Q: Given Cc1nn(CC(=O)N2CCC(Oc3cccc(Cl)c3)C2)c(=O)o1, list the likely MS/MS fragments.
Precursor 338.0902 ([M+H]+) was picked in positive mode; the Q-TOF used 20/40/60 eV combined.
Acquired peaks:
peak_list = {
    338.0903: (100, "C15H17ClN3O4+"),
    294.1010: (32, "C14H17ClN3O2+"),
    251.0588: 19,
    153.0108: (17, "C8H6ClO+"),
    125.0154: (15, "C7H6Cl+"),
    253.0743: 13,
    279.0537: 10,
    210.0876: (8, "C9H12N3O3+")
}
Collision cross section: 178.3
